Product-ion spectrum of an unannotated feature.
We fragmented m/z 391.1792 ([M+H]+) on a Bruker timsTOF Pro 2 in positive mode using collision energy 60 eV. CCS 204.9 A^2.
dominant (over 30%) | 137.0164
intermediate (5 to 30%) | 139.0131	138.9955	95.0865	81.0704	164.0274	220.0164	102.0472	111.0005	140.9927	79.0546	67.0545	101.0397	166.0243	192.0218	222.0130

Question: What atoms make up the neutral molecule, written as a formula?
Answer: C21H27ClN2O3
Question: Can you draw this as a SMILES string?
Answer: O=C(Cc1coc(-c2ccc(Cl)cc2)n1)NCC(CO)CC1CCCCC1
Question: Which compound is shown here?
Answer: 2-[2-(4-chlorophenyl)-1,3-oxazol-4-yl]-N-[2-(cyclohexylmethyl)-3-hydroxypropyl]acetamide
